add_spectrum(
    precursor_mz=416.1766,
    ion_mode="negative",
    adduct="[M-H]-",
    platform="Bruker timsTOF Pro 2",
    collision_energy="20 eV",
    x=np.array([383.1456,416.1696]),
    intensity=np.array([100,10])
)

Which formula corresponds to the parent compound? C20H27N5O3S. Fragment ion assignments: 383.1456 C19H21N5O2S-. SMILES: O=S(=O)(c1cccc(C(=O)NCc2nnc3n2CCC3)c1)N1CC(C)CC(C)C1.
